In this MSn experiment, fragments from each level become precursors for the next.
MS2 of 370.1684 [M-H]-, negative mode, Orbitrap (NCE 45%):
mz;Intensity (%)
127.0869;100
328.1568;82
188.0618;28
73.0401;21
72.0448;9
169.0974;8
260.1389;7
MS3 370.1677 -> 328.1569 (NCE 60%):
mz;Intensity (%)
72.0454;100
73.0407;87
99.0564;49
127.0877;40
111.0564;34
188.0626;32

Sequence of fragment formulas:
C19H21FN5O2- -(C2H2O)-> C17H19FN5O-
formula	C19H22FN5O2
smiles	CC(=O)NCC(=O)NC1CCN(c2ccc(-c3cccc(F)c3)nn2)CC1
